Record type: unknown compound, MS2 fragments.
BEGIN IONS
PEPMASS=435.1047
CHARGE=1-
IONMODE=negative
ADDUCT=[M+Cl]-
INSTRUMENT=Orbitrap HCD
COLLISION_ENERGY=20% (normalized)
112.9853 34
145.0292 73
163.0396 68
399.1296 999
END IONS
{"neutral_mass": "400.1369", "precursor_ion": "C18H24ClO10-", "fragments": "399.1296 C18H23O10-, 163.0396 C9H7O3-, 145.0292 C9H5O2-", "neutral_losses": "ClH (hydrogen chloride) to 399.1296", "diagnostic_ions": "163.0396 = coumarate", "formula": "C18H24O10", "rdbe": "7", "class": "Glycerolipids", "groups": "ester, phenol, alcohol, glycoside, benzene ring", "name": "Regaloside H", "smiles": "O=C(C=Cc1ccc(O)cc1)OC(CO)COC1OC(CO)C(O)C(O)C1O", "reported_from": "Lilium pensylvanicum, Lilium mackliniae, Lilium auratum"}
